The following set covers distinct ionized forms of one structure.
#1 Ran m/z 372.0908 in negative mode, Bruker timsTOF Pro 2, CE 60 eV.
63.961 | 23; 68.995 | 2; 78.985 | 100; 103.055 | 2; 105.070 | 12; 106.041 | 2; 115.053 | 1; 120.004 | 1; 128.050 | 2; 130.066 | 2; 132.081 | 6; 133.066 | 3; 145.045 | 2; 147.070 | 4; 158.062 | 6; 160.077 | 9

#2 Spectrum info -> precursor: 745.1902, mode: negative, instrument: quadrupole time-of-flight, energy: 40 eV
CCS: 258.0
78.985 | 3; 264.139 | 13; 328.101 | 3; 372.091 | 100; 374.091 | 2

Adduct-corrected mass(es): 373.0981 from 372.0908 as [M-H]-, 373.0987 from 745.1902 as [2M-H]-.
Q: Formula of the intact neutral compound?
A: C19H19NO5S
Q: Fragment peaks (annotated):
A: from the [M-H]- precursor, 160.077 C10H10NO-, 132.081 C9H10N-, 105.070 C8H9-, 78.985 CH3O2S-, 63.961 O2S-
Q: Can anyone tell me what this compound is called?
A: 2-[3-(methanesulfonylmethyl)benzoyl]-1,2,3,4-tetrahydroisoquinoline-3-carboxylic acid
Q: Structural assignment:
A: CS(=O)(=O)Cc1cccc(C(=O)N2Cc3ccccc3CC2C(=O)O)c1
